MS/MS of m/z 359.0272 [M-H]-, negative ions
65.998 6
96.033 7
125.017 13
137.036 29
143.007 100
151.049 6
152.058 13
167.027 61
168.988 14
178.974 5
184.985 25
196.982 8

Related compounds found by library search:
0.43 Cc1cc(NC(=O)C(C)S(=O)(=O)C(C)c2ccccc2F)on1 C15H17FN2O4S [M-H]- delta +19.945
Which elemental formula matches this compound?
C14H14ClFN2O4S
Main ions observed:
178.974 C6H5ClFOS-; 168.988 C8H6ClS-; 152.058 C7H8N2O2-; 151.049 C7H7N2O2-; 143.007 C7H5ClF-; 65.998 C3NO-
Functional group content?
amide, sulfone, benzene ring, aryl fluoride, aryl chloride
Structure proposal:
Cc1cc(NC(=O)C(C)S(=O)(=O)Cc2c(F)cccc2Cl)on1
Proper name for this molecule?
2-[(2-chloro-6-fluorophenyl)methanesulfonyl]-N-(3-methyl-1,2-oxazol-5-yl)propanamide
Instrument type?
Bruker timsTOF Pro 2
Collision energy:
40 eV
CCS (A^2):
179.0
